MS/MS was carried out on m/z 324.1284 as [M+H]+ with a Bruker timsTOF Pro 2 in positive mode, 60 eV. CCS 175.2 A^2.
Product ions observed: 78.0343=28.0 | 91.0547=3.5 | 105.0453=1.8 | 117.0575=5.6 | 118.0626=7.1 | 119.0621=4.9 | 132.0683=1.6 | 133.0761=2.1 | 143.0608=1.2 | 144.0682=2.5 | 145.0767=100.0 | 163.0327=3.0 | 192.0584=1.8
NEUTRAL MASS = 323.1205
FRAGMENTS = 163.0327 C8H7N2S+, 145.0767 C9H9N2+
FORMULA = C17H17N5S
SMILES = Cc1sc2ncnc(NCCc3cn4ccccc4n3)c2c1C
